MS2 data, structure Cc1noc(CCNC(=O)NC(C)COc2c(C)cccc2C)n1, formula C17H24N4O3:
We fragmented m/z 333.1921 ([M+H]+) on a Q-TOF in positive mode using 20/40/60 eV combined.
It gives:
strong (>30%): 180.139 [C11H18NO+] 128.082 [C5H10N3O+] 99.055 [C4H7N2O+]
medium (5-30%): 333.192 [C17H25N4O3+] 211.120 [C9H15N4O2+] 163.112 [C11H15O+] 154.062 [C6H8N3O2+] 121.065 [C8H9O+] 111.056 [C5H7N2O+] 105.070 [C8H9+] 101.071 [C4H9N2O+] 77.039 [C6H5+]
weak (<5%): 206.118 [C12H16NO2+] 135.081 [C9H11O+] 113.071 [C5H9N2O+] 103.055 [C8H7+] 91.054 [C7H7+] 79.054 [C6H7+]
Collision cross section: 179.2
